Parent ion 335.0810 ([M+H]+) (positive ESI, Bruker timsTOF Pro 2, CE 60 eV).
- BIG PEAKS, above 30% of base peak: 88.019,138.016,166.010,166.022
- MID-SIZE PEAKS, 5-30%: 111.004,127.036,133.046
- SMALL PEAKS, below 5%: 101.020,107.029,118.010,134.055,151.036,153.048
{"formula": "C17H10F4N2O", "smiles": "Fc1cccc(F)c1C1CC1NC(=O)c1c(F)cc(C#N)cc1F"}
